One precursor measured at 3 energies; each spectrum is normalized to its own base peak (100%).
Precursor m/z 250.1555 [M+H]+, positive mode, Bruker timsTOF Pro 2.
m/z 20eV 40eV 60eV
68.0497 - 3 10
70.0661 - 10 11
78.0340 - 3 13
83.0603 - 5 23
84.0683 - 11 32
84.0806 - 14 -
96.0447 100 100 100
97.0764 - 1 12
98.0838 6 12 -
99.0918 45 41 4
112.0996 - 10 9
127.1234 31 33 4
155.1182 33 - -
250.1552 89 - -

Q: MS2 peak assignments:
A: 155.1182 C8H15N2O+, 127.1234 C7H15N2+, 99.0918 C5H11N2+, 98.0838 C5H10N2+, 97.0764 C5H9N2+, 96.0447 C5H6NO+, 84.0806 C5H10N+, 84.0683 C4H8N2+
Q: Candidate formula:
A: C13H19N3O2
Q: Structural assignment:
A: CC(Oc1cccnc1)C(=O)N1CCNCC1C
